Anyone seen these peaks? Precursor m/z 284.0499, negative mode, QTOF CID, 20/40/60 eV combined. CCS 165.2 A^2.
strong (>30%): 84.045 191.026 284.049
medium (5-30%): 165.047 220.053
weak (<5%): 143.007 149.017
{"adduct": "[M-H]-", "formula": "C13H13ClFNO3", "precursor_ion": "C13H12ClFNO3-", "fragments": "220.053 C12H11ClNO-; 143.007 C7H5ClF-; 84.045 C4H6NO-", "smiles": "O=C(O)C1(C(=O)NCCc2c(F)cccc2Cl)CC1", "name": "1-{[2-(2-chloro-6-fluorophenyl)ethyl]carbamoyl}cyclopropane-1-carboxylic acid"}
